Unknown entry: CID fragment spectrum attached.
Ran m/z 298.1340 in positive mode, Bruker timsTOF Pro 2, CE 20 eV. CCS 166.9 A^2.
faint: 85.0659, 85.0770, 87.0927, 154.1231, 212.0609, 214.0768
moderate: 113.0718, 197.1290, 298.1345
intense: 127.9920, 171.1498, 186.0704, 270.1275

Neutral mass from [M+H]+: 298.1340 - 1.0073 = 297.1267 Da.
Taking C12H19N5O2S from the 26 candidates at 10 ppm (+2.6 ppm error, RDBE 6).
Subformula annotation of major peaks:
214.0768 C7H12N5OS+, loss of C5H8O
197.1290 C10H17N2O2+, loss of C2H3N3S
171.1498 C9H19N2O+, loss of C3HN3OS
127.9920 C3H2N3OS+, loss of C9H18N2O
113.0718 C5H9N2O+, loss of C7H11N3OS
Substructure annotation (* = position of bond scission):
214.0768 *N1CCN(C(=O)Nc2cnns2)CC1
197.1290 *C(=O)N1CCN(C(=O)C(C)(C)C)CC1
171.1498 *N1CCN(C(=O)C(C)(C)C)CC1
127.9920 *C(=O)Nc1cnns1
Formula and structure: C12H19N5O2S; N(C(=O)N1CCN(C(=O)C(C)(C)C)CC1)c1cnns1
